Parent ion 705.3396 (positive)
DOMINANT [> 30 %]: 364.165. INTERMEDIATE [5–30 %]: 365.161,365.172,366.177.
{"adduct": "[2M+Na]+", "formula": "C19H23N3O3", "instrument": "Bruker timsTOF Pro 2", "collision_energy": "40 eV", "ccs": "276.9"}
